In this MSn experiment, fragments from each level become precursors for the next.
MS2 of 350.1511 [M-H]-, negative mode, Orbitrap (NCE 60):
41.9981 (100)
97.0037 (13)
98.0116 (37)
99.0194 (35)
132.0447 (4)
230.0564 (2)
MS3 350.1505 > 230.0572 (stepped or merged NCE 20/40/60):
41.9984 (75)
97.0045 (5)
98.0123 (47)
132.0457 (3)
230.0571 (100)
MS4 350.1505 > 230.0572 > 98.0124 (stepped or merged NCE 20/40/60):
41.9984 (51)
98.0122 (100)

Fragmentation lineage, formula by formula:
C20H20N3O3- -(C9H12)-> C11H8N3O3- -(C8H6NO)-> C3H2N2O2-
What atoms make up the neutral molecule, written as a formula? C20H21N3O3. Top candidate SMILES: CC(C)(C(=O)Nc1ccc(CC2NC(=O)NC2=O)cc1)c1ccccc1.
